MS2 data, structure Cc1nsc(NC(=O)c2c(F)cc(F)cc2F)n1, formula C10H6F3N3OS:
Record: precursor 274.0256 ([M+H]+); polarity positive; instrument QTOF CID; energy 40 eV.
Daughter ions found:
STRONG, > 30 %:
159.0058
MEDIUM, 5–30 %:
131.0106
WEAK, ≤ 5 %:
162.9833
